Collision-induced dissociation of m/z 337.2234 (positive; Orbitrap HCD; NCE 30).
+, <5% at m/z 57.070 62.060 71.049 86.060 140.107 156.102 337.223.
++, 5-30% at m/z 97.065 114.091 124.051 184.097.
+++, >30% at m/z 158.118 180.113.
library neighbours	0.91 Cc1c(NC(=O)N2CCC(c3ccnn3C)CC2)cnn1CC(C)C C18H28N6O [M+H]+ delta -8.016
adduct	[M+H]+
candidate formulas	C17H28N4O3 (-0.1 ppm), C11H29N8O2P (+3.0 ppm), C14H29FN4O4 (-3.5 ppm), C10H25FN10O2 (+4.5 ppm), C15H33N2O4P (-5.0 ppm); 10 CHNOPSFCl formulas within 5 ppm
formula	C17H28N4O3
fragments	184.097 C9H14NO3+; 180.113 C9H14N3O+; 158.118 C8H16NO2+; 114.091 C6H12NO+; 97.065 C6H9O+
smiles	CCCCn1ncc(NC(=O)N2CCOCC2C2CCCO2)c1C
